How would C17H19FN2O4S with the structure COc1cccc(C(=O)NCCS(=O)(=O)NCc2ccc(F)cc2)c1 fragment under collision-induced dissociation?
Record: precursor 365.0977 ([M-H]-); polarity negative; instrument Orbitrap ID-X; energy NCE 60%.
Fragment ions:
  41.998 20 CNO-
  48.975 4 HOS-
  63.962 62 O2S-
  64.970 100 HO2S-
  78.985 20 CH3O2S-
  79.957 3 O3S-
  93.001 3 C2H5O2S-
  95.030 8 C6H4F-
  150.055 32
  170.007 5
  188.018 7
